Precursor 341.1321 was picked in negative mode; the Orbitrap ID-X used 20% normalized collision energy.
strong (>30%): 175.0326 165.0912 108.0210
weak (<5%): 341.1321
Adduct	[M-H]-
Neutral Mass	342.1402
Formula	C19H22N2O2S
Fragments	175.0326 C9H7N2S-, 165.0912 C10H13O2-, 108.0210 C6H4O2-
Smiles	CCC(C)Oc1ccc(OCCSc2nc3ccccc3[nH]2)cc1
